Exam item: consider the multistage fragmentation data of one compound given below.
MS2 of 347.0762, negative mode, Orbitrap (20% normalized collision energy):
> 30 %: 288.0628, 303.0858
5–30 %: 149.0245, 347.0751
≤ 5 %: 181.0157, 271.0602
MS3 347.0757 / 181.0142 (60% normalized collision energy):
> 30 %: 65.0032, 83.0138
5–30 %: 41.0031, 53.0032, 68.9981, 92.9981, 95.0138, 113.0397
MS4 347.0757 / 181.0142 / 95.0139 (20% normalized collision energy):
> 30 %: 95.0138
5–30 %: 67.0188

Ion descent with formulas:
C17H15O8-, minus C9H10O3 gives C8H5O5-
1. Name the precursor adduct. [M-H]-
2. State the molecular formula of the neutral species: C17H16O8
3. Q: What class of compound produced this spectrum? Benzenoids > Benzene and substituted derivatives > Diphenylethers
4. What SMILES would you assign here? COC(=O)c1cc(OC)cc(O)c1Oc1cc(C)cc(O)c1C(=O)O
